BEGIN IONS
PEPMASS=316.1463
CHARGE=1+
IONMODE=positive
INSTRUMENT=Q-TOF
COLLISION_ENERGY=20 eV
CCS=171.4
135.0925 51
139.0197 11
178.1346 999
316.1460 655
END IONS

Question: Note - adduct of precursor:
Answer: [M+H]+
Question: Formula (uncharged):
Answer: C17H18FN3O2
Question: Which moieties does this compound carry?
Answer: amide; phenol; benzene ring; pyridine; piperazine; aryl fluoride
Question: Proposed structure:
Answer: Cc1ccnc(N2CCN(C(=O)c3c(O)cccc3F)CC2)c1
